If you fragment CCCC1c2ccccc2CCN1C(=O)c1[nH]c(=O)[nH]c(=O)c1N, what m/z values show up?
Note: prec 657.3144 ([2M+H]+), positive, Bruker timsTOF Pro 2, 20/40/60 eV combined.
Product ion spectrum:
S (>30%):
329.160 [C17H21N4O3+]
M (5-30%):
117.071 [C9H9+]; 159.117 [C12H15+]; 176.144 [C12H18N+]
W (<5%):
154.026 [C5H4N3O3+]; 181.036 [C6H5N4O3+]; 312.134 [C17H18N3O3+]
CCS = 263.2
